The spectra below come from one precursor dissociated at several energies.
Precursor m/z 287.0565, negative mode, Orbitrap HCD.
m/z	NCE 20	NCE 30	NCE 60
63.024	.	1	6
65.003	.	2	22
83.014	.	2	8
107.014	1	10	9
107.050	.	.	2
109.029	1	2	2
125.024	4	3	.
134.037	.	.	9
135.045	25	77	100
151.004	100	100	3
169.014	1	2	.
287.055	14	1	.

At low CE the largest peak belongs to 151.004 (C7H3O4-); by high CE, 135.045 (C8H7O2-) is largest.
Ionized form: [M-H]-
Interpreted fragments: 151.004 C7H3O4-, 135.045 C8H7O2-, 107.014 C6H3O2-
Elemental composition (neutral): C15H12O6
From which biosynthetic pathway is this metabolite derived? Shikimates and Phenylpropanoids; Flavonoids; Flavanones
Canonical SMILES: O=C1CC(c2ccc(O)c(O)c2)Oc2cc(O)cc(O)c21
Chemical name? Eriodictyol
